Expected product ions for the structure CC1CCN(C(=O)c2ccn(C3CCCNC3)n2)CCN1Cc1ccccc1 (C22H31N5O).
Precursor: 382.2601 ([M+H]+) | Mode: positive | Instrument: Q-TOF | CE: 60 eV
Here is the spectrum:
[67.054,2] <C5H7+>;
[82.065,4] <C5H8N+>;
[84.081,100] <C5H10N+>;
[91.054,87] <C7H7+>;
[95.024,18] <C4H3N2O+>;
[112.098,2] <C6H12N2+>;
[138.067,8] <C6H8N3O+>;
[150.102,3] <C8H12N3+>
